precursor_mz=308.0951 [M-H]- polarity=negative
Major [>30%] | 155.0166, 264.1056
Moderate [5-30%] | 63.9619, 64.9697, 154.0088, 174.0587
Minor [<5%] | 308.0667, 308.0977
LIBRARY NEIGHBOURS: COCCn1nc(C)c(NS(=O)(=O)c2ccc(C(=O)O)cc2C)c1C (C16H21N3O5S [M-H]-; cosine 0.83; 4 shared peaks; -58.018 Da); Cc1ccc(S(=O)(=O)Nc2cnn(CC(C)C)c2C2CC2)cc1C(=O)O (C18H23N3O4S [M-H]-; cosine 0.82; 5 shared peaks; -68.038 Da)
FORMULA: C15H19NO4S
FRAGMENTS: 264.1056 C14H18NO2S-, 174.0587 C7H12NO2S-, 155.0166 C7H7O2S-, 154.0088 C7H6O2S-, 64.9697 HO2S-
SMILES: CC1=CC(C)CN(S(=O)(=O)c2ccc(C(=O)O)c(C)c2)C1
INSTRUMENT: Orbitrap ID-X
COLLISION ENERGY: NCE 30
